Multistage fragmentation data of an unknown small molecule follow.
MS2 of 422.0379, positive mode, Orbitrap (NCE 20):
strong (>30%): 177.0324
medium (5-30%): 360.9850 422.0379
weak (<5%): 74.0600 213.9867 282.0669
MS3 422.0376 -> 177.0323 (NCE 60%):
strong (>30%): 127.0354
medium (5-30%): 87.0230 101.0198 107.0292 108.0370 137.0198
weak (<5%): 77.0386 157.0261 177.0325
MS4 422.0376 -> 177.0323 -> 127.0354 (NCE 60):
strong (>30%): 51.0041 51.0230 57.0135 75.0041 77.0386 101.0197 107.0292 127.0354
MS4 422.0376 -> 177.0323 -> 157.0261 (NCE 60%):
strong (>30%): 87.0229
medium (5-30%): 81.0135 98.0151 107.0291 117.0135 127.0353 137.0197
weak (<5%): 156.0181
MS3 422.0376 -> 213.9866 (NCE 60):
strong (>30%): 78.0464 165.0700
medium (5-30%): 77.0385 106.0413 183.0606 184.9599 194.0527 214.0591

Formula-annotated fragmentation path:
C17H17BrF4NO2+ -(C9H12BrNO2)-> C8H5F4+ -(CF2)-> C7H5F2+
C17H17BrF4NO2+ -(C9H12BrNO2)-> C8H5F4+ -(FH)-> C8H4F3+
C17H17BrF4NO2+ -(C9H8F4O)-> C8H9BrNO+
1. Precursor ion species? [M+H]+
2. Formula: C17H16BrF4NO2
3. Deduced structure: c1c(COc2ccc(Br)cc2CNCCO)ccc(F)c1C(F)(F)F
4. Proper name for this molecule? USP25/28 inhibitor AZ1
